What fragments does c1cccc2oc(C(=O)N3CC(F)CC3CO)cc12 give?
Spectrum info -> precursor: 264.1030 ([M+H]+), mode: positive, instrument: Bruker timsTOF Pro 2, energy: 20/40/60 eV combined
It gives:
# mass/charge INTENSITY ion
82.0664 2 C5H8N+
89.0393 51 C4H6FO+
102.0721 10 C5H9FN+
145.0292 100
146.0617 2 C6H9FNO2+
246.0932 22 C14H13FNO2+
264.1036 28 C14H15FNO3+
